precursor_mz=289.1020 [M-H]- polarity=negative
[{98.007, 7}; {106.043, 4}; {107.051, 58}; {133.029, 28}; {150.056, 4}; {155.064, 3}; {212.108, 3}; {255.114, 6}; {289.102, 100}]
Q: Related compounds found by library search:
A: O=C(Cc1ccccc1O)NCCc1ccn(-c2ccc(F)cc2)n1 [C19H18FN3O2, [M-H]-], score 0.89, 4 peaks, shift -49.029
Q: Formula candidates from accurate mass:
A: C15H15F5 (-0.4 ppm), C8H18N8S2 (-1.1 ppm), C15H18N2O2S (+1.3 ppm); 38 CHNOPSFCl formulas within 10 ppm
Q: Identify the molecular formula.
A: C15H18N2O2S
Q: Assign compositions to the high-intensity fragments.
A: 150.056 C8H8NO2-; 133.029 C8H5O2-; 107.051 C7H7O-; 106.043 C7H6O-; 98.007 C4H4NS-
Q: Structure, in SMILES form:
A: CCC(NC(=O)Cc1ccccc1O)c1ncc(C)s1
Q: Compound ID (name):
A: 2-(2-hydroxyphenyl)-N-[1-(5-methyl-1,3-thiazol-2-yl)propyl]acetamide
Q: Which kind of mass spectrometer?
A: Bruker timsTOF Pro 2
Q: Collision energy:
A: 20/40/60 eV combined
Q: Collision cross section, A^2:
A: 167.9
